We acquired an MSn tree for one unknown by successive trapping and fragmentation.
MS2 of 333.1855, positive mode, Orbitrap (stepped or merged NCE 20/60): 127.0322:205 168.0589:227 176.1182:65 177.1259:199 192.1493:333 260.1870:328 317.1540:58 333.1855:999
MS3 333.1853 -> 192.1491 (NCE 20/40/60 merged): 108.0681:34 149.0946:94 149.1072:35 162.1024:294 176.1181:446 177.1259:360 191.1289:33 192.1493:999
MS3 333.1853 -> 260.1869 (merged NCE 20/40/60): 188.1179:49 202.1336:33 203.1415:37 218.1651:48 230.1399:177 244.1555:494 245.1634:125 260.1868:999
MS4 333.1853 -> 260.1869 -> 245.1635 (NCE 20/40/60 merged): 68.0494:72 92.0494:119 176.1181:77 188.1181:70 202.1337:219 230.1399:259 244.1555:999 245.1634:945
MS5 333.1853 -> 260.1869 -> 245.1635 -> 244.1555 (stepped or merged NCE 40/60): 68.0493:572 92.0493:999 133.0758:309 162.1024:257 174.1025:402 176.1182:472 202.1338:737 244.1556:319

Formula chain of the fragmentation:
C16H25N6S+ -(C5H7N3S)-> C11H18N3+
Which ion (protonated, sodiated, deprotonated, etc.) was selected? [M+H]+
Candidate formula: C16H24N6S
Proposed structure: Cc1nc(N2CCN(c3nc(C)ns3)CC2)cc(C(C)(C)C)n1
